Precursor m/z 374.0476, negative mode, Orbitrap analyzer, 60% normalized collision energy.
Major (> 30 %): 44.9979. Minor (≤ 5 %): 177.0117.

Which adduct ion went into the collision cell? [M+HCOO]-
MONOISOTOPIC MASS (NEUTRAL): 329.0489
Deduce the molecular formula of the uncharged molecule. C14H16ClNO4S
Present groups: alcohol; sulfonamide; benzene ring; aryl chloride
Deduced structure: O=S(=O)(c1ccc(Cl)c2ccccc12)N(CCO)CCO
Compound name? 4-chloro-N,N-bis(2-hydroxyethyl)-1-naphthalenesulfonamide
